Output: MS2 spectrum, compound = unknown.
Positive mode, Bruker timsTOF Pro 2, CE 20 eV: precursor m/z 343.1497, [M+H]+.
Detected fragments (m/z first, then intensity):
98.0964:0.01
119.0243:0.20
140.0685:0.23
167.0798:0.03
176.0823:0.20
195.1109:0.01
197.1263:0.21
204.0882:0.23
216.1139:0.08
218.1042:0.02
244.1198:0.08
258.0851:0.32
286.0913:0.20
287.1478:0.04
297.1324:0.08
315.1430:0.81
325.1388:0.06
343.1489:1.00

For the [M+H]+ case the neutral comes to 343.1497 - 1.0073 = 342.1424 Da.
10 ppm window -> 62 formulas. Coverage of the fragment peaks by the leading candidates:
C10H19N10O2P -1.7 ppm, 89%
C14H17F3N6O +2.4 ppm, 100%
C16H23FN2O3S +3.2 ppm, 100%
C12H22N8S2 +4.5 ppm, 94%
C16H18N6O3 -4.7 ppm, 100%
Explained-intensity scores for C14H17F3N6O and C16H18N6O3 are indistinguishable; the molecular formula is C14H17F3N6O (+2.4 ppm, RDBE 8).
MS2 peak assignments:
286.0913 C11H11F3N5O+, loss of C3H7N
244.1198 C12H14N5O+, loss of C2H4F3N
204.0882 C9H10N5O+, loss of C5H8F3N
197.1263 C8H16F3N2+, loss of C6H2N4O
140.0685 C5H9F3N+, loss of C9H9N5O
Substructure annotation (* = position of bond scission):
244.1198 *C(C)CN(CC(*)C)C(=O)c1ccc2[nH]nnc2n1
197.1263 *N1CC(C)N(CC(F)(F)F)C(C)C1
ID: CC1CN(C(=O)c2ccc3[nH]nnc3n2)CC(C)N1CC(F)(F)F  FORMULA: C14H17F3N6O
